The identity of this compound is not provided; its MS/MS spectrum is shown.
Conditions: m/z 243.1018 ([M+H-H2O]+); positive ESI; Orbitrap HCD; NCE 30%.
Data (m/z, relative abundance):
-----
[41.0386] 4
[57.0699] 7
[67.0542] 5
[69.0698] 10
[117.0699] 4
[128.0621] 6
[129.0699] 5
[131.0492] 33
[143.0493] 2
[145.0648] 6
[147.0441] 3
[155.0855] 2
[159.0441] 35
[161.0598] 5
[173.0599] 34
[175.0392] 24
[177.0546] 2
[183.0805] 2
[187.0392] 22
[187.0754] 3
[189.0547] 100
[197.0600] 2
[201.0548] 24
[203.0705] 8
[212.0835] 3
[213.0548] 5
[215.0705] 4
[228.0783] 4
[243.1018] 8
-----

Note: [M+H-H2O]+ assumed; M = 243.1018 + 17.0033 = 260.1051 Da.
Note: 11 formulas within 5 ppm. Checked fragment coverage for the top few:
C7H18ClFN4O3 -0.2 ppm, 82%
C6H18FN4O4P +0.5 ppm, 98%
C15H16O4 +0.9 ppm, 100%
Result: C15H16O4 (+0.9 ppm, RDBE 8). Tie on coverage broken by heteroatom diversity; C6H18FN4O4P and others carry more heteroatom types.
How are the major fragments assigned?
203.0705 C12H11O3+, loss of C3H4
201.0548 C12H9O3+, loss of C3H6
189.0547 C11H9O3+, loss of C4H6
187.0392 C11H7O3+, loss of butene (C4H8)
175.0392 C10H7O3+, loss of isoprene (C5H8)
173.0599 C11H9O2+, loss of C4H6O
159.0441 C10H7O2+, loss of C5H8O
131.0492 C9H7O+, loss of C6H8O2
69.0698 C5H9+, loss of C10H6O3; prenyl cation
Where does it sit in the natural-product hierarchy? Shikimates and Phenylpropanoids / Coumarins / Simple coumarins
What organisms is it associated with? Micromelum minutum
Our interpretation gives Micromarin F (C15H16O4): COc1ccc2ccc(=O)oc2c1CC=C(C)CO
Stereochemistry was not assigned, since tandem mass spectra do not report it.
